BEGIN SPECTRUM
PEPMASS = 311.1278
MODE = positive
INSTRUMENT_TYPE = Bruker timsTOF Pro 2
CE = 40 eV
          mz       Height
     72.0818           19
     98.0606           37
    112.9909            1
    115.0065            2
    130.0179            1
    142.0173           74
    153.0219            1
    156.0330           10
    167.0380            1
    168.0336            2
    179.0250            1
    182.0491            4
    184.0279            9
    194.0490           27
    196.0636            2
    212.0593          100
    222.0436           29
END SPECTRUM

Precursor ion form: [M+H]+. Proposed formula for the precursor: C14H20ClN4O2+. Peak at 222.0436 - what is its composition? C10H9ClN3O+. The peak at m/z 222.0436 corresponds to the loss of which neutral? C4H11NO. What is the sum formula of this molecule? C14H19ClN4O2. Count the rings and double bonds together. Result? 7. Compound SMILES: O=C(N1CCCC1)C1(O)CCCN(c2ncc(Cl)cn2)C1.
